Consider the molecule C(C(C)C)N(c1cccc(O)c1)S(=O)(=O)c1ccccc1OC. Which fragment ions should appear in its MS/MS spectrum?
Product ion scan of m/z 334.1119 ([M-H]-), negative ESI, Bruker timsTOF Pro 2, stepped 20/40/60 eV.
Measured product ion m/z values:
77.0400:17[C6H5-] 107.0513:16[C7H7O-] 120.0457:53[C7H6NO-] 162.0929:16[C10H12NO-] 163.0995:11 171.0121:95[C7H7O3S-] 181.0530:35 182.0610:19 194.0614:10 238.1236:85 245.0150:14[C12H7NO3S-] 246.0231:10[C12H8NO3S-] 255.1252:4 270.1499:27 302.0861:100[C16H16NO3S-] 334.1122:70[C17H20NO4S-]
Collision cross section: 176.6
